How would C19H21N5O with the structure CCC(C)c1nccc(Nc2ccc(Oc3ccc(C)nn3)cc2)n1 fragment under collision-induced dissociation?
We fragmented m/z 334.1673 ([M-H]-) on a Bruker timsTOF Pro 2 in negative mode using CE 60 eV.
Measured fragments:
| m/z | rel. int. |
|---|---|
| 211.075 | 100 |
| 197.060 | 83 |
| 241.123 | 68 |
| 240.113 | 33 |
| 212.083 | 28 |
| 183.044 | 18 |
| 210.067 | 18 |
| 237.079 | 10 |
| 267.123 | 10 |
| 109.041 | 8 |
| 78.034 | 6 |
| 92.025 | 5 |
